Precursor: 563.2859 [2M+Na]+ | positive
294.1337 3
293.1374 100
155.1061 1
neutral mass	270.1481
formula	C15H18N4O
instrument	Bruker timsTOF Pro 2
collision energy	20 eV
ccs	248.1
